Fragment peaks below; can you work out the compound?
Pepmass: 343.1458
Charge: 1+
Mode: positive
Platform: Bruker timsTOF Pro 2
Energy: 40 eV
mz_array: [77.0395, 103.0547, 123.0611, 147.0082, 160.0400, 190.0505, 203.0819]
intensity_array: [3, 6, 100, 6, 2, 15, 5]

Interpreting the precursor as [M+H]+ gives M = 343.1458 - 1.0073, i.e. 342.1385 Da.
Accurate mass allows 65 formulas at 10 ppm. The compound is C19H19FN2O3 (+1.6 ppm, 11 rings plus double bonds).
Product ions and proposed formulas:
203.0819 C11H11N2O2+, loss of C8H9FO
190.0505 C10H8NO3+, loss of C9H12FN
147.0082 C8H3O3+, loss of C11H17FN2
123.0611 C8H8F+, loss of C11H12N2O3
103.0547 C8H7+, loss of C11H13FN2O3
Fragments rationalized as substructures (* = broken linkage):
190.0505 *C(=O)c1ccc2c(c1)C(=O)NCCO2
123.0611 *Cc1cc(C)ccc1F
103.0547 *Cc1cc(C)ccc1*
The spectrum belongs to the C19H19FN2O3 compound Cc1ccc(F)c(CN(C)C(=O)c2ccc3c(c2)C(=O)NCCO3)c1.
